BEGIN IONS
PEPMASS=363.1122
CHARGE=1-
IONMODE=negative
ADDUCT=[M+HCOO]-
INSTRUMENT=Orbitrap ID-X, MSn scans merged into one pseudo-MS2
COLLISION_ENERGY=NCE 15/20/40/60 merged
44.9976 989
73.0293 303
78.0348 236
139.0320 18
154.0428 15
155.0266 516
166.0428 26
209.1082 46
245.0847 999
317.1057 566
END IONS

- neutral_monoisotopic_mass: 318.1135
- Which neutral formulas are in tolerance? C10H18F4N4OS (+0.8 ppm), C12H22ClF3N2S (-1.4 ppm), C17H19ClN2O2 (+1.5 ppm), C9H23ClN4O4S (+3.6 ppm); 28 CHNOPSFCl formulas within 5 ppm
- Deduce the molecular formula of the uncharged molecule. C17H19ClN2O2
- Which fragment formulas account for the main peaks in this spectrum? 317.1057 C17H18ClN2O2-; 245.0847 C14H14ClN2-; 155.0266 C8H8ClO-; 78.0348 C5H4N-; 73.0293 C3H5O2-
- Suggested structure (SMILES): Cc1cc(OC(C)C(=O)NCc2cccnc2)cc(C)c1Cl
